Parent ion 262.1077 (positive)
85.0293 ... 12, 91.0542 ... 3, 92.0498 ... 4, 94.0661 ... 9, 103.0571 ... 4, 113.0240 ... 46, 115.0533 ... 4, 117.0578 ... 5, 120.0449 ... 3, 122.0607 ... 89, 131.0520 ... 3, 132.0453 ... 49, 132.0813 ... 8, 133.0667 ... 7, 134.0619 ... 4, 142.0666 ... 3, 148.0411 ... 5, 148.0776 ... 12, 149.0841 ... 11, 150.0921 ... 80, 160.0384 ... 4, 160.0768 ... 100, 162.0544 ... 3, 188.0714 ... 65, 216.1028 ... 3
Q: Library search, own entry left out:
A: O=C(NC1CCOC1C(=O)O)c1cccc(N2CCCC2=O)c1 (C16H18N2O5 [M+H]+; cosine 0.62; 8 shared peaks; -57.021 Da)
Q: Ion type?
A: [M+H]+
Q: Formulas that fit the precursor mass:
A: C6H17ClFN5O3 (+0.1 ppm), C14H15NO4 (+1.2 ppm), C12H17F2NOS (+2.0 ppm); 17 CHNOPSFCl formulas within 10 ppm
Q: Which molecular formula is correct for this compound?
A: C14H15NO4
Q: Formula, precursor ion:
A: C14H16NO4+
Q: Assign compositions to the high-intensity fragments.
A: 188.0714 C11H10NO2+, 160.0768 C10H10NO+, 150.0921 C9H12NO+, 148.0776 C9H10NO+, 132.0453 C8H6NO+, 122.0607 C7H8NO+, 113.0240 C5H5O3+, 85.0293 C4H5O2+
Q: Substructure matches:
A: carboxylic acid; amide; phenol; benzene ring
Q: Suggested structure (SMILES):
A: O=C(O)C1CC1C(=O)N1CCCc2cccc(O)c21
Q: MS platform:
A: Bruker timsTOF Pro 2
Q: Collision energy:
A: 40 eV
Q: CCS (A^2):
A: 157.8
